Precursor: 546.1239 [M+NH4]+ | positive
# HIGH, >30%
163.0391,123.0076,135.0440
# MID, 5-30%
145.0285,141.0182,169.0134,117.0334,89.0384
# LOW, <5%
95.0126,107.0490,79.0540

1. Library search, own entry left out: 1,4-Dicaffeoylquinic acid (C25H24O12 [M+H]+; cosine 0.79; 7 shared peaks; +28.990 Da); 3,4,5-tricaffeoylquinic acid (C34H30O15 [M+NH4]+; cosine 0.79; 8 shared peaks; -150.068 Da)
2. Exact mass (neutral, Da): 528.0904
3. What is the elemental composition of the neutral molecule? C25H20O13
4. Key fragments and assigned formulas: 163.0391 C9H7O3+, 145.0285 C9H5O2+, 141.0182 C6H5O4+, 135.0440 C8H7O2+, 123.0076 C6H3O3+
5. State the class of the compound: Organic acids and derivatives > Carboxylic acids and derivatives > Tetracarboxylic acids and derivatives
6. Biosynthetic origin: Shikimates and Phenylpropanoids; Phenylpropanoids (C6-C3)
7. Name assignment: (2S,3R,4R)-3,4-bis[[(E)-3-(3,4-dihydroxyphenyl)prop-2-enoyl]oxy]-3,4-dihydro-2H-pyran-2,6-dicarboxylic acid
8. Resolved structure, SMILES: O=C(C=Cc1ccc(O)c(O)c1)OC1C=C(C(=O)O)OC(C(=O)O)C1OC(=O)C=Cc1ccc(O)c(O)c1
9. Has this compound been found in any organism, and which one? Ipomoea batatas
10. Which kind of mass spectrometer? Orbitrap ID-X
11. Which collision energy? NCE 60%
